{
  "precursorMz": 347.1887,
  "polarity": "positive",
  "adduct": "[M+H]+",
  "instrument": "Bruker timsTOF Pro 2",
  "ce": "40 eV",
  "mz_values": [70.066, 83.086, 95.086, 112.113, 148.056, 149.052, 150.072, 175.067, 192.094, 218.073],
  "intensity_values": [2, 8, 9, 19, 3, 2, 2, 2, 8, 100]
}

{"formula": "C18H23FN4O2", "groups": "alcohol; urea; benzene ring; pyrazole; aryl fluoride", "smiles": "Cc1cc(NC(=O)N2CCCC(C)(O)CC2)nn1-c1cccc(F)c1"}
